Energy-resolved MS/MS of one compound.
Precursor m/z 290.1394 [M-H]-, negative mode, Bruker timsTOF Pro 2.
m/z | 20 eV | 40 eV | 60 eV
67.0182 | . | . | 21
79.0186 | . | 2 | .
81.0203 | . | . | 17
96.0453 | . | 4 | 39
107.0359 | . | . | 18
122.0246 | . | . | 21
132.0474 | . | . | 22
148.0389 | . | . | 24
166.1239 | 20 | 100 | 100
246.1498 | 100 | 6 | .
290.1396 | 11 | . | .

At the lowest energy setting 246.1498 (C15H20NO2-) is the base peak; at the highest, 166.1239 (C10H16NO-) is.
For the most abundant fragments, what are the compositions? 246.1498 C15H20NO2-; 166.1239 C10H16NO-; 148.0389 C8H6NO2-; 132.0474 C8H6NO-; 122.0246 C6H4NO2-; 96.0453 C5H6NO-; 67.0182 C4H3O-. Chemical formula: C16H21NO4. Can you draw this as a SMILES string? O=C(O)c1occc1CNC(=O)C1CC1C1CCCCC1.
